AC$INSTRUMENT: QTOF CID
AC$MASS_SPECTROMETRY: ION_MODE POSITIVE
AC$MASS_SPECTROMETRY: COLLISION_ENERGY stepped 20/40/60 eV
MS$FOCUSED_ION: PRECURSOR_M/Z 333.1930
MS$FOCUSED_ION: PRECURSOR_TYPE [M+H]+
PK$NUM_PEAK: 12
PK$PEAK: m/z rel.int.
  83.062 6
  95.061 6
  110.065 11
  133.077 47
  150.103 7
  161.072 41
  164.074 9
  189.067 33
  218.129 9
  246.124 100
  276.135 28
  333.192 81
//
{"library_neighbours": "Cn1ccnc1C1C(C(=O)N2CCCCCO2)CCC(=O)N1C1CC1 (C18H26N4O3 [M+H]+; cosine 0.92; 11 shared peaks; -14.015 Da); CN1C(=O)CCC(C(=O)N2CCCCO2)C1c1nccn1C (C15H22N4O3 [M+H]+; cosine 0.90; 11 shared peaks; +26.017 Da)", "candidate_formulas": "C15H29N2O4P (-2.3 ppm), C17H24N4O3 (+2.7 ppm), C11H25N8O2P (+5.8 ppm); 24 CHNOPSFCl formulas within 10 ppm", "formula": "C17H24N4O3", "smiles": "Cn1ccnc1C1C(C(=O)N2CCCCO2)CCC(=O)N1C1CC1"}
